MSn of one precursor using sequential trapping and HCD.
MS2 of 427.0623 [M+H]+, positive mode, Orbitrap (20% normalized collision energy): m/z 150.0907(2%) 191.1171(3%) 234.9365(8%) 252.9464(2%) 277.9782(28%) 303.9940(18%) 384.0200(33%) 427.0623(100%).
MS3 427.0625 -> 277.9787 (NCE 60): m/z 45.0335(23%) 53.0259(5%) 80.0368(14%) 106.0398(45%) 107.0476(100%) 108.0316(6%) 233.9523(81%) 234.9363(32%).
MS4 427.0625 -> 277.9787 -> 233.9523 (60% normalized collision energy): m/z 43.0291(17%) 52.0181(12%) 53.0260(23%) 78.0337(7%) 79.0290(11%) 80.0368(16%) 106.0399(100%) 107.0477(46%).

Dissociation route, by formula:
C16H20IN4O2+ -(C9H11NO)-> C7H9IN3O+ -(C2H4O)-> C5H5IN3+
Which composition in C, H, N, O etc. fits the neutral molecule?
C16H19IN4O2
Translate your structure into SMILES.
COc1ccccc1N1CCN(C(=O)c2c(I)cnn2C)CC1
